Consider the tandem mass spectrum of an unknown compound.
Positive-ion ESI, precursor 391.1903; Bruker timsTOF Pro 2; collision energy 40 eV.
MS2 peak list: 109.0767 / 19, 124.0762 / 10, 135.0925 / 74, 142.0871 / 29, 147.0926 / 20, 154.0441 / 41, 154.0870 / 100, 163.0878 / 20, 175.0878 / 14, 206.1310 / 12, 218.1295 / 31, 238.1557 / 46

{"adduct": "[M+H]+", "formula": "C18H26N6O2S", "groups": "lactam; methoxy; aniline nitrogen; pyrazole", "smiles": "Cn1ncc(C2C(CNc3nc(C4CC4)ns3)CC(=O)N2CCOC)c1C"}
